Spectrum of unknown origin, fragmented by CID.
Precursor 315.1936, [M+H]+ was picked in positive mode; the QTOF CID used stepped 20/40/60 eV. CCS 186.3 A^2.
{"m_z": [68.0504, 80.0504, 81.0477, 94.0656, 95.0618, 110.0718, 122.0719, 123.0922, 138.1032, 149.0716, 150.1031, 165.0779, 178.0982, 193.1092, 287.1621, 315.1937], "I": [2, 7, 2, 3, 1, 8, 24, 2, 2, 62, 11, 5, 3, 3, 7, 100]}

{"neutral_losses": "C2H4 (ethylene) to 287.1621", "formula": "C16H22N6O", "groups": "amide, pyrazole", "smiles": "Cn1nc(C2CC2)cc1C(=O)NCc1nnc(C2CCC2)n1C"}
